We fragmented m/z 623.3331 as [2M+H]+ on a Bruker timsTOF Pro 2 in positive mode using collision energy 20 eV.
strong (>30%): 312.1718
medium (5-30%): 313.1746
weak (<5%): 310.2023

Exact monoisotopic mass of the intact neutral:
311.1634
Which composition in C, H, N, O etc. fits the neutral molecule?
C18H21N3O2
Peak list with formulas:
312.1718 C18H22N3O2+
